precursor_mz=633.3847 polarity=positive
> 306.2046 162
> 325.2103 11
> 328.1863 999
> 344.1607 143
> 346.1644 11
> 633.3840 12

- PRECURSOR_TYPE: [2M+Na]+
- Which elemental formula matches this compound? C14H23N7O
- Major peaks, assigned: 328.1863 C14H23N7NaO+
- Instrument: Bruker timsTOF Pro 2
- Collision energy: 20 eV
- CCS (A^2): 242.8
